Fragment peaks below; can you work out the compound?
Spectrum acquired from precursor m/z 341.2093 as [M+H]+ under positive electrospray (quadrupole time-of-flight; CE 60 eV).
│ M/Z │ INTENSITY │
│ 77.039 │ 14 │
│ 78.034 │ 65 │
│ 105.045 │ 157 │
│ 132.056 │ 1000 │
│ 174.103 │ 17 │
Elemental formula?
C18H24N6O
Structure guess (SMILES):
CC(C)n1ncc2cc(CNC3CCOC3c3nccn3C)cnc21
Which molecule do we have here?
(2S,3S)-2-(1-methyl-1H-imidazol-2-yl)-N-{[1-(propan-2-yl)-1H-pyrazolo[3,4-b]pyridin-5-yl]methyl}oxolan-3-amine
